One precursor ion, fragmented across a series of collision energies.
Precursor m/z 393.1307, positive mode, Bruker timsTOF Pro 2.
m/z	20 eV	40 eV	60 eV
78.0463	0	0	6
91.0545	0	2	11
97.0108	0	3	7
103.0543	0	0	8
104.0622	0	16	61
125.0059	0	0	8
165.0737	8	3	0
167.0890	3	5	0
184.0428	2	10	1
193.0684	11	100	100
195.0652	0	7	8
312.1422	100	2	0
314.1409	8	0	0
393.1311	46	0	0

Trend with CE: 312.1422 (C19H22NOS+) dominant early, 193.0684 (C11H13OS+) dominant late.
1. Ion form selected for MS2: [M+H]+
2. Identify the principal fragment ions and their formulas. 312.1422 C19H22NOS+; 193.0684 C11H13OS+; 184.0428 C8H10NO2S+; 104.0622 C8H8+; 91.0545 C7H7+
3. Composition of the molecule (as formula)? C19H24N2O3S2
4. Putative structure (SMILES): NS(=O)(=O)Cc1ccc(CNC(=O)c2cc3c(s2)CCCCCC3)cc1
